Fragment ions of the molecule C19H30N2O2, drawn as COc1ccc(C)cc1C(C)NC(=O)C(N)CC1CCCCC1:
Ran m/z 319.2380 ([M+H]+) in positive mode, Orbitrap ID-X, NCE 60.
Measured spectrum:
149.0959	79 C10H13O+
134.0724	41 C9H10O+
119.0853	100 C9H11+
117.0696	59 C9H9+
103.0540	8 C8H7+
93.0696	9 C7H9+
91.0539	84 C7H7+
